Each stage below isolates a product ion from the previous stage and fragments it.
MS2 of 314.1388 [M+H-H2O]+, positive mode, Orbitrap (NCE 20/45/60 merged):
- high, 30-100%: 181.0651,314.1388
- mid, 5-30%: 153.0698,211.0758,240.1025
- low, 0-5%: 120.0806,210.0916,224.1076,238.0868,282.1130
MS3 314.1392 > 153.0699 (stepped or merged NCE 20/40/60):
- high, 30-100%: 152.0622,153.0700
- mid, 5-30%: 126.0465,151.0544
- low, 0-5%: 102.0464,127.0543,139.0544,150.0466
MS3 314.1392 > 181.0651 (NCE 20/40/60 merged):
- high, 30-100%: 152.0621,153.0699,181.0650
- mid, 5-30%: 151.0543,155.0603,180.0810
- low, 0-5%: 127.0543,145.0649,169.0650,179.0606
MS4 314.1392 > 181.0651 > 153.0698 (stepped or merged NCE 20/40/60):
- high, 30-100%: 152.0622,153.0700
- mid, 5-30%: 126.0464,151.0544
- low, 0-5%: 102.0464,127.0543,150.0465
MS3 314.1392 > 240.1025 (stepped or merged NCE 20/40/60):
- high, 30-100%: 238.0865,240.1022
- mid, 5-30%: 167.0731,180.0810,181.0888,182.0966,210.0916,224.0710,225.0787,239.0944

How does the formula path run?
C18H20NO4+ -(C5H11NO3)-> C13H9O+ -(CO)-> C12H9+
C18H20NO4+ -(C3H6O2)-> C15H14NO2+
Question: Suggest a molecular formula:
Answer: C18H21NO5
Question: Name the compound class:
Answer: Tazettine-type amaryllidaceae alkaloids
Question: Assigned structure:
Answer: O1Cc2cc3c(cc2C24C=CC(OC)CC2N(C)CC14O)OCO3
Question: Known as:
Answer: Tazettine
Question: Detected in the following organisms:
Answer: Lycoris radiata, Hippeastrum puniceum, among others
